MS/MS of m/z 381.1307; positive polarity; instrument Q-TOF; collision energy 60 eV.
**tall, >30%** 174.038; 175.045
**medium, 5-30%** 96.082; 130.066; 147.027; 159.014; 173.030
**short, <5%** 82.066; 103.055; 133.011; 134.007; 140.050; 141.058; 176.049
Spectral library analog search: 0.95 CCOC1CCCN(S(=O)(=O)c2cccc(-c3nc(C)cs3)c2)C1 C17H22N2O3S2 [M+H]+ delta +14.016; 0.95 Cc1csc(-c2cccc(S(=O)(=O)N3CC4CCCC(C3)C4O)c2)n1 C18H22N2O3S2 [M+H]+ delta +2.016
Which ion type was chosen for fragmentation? [M+H]+
Exact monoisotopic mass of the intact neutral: 380.1228
What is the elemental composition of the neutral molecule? C18H24N2O3S2
Give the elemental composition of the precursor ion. C18H25N2O3S2+
Substructure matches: alcohol; sulfonamide; benzene ring; pyrrolidine; thiazole
What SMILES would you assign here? CCCC1(CO)CCN(S(=O)(=O)c2cccc(-c3nc(C)cs3)c2)C1
Title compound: {1-[3-(4-methyl-1,3-thiazol-2-yl)benzenesulfonyl]-3-propylpyrrolidin-3-yl}methanol
